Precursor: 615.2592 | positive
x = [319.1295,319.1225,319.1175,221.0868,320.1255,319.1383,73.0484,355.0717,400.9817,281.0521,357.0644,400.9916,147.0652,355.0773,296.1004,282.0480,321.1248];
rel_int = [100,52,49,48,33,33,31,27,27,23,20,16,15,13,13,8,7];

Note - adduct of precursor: [2M+Na]+
Formula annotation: C12H19F3N2O3
How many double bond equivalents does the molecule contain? 3
Molecular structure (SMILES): CCOCC(=O)N1CC(NC(C)=O)CCC1C(F)(F)F
MS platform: Bruker timsTOF Pro 2
CE: 40 eV
CCS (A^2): 230.2
